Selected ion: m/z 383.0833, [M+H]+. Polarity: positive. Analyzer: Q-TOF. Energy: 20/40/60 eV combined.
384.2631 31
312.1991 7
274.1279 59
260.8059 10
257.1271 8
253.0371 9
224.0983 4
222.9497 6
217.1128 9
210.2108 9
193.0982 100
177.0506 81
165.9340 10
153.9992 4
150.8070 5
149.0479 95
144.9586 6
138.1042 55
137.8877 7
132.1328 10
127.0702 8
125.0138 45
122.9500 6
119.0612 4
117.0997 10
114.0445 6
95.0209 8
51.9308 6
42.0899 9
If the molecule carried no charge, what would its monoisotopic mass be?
382.0754
Formula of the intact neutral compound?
C17H19ClN2O4S
What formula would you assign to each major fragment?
119.0612 C7H7N2+
Identify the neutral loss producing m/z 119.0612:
C10H13ClO4S
SMILES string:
CCNC(=O)COc1cccc(NS(=O)(=O)c2ccc(Cl)cc2C)c1
